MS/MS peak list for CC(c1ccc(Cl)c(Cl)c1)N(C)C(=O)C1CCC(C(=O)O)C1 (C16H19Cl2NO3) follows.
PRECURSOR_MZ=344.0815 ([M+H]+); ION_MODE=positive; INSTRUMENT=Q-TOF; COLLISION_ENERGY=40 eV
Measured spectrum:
strong (>30%): 126.0918 [C7H12NO+] 137.0158 [C8H6Cl+] 172.9922 [C8H7Cl2+]
medium (5-30%): 102.0468 [C8H6+] 154.0866 [C8H12NO2+]
weak (<5%): 69.0705 [C5H9+] 101.0391 [C8H5+]
Ion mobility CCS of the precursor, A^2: 180.1
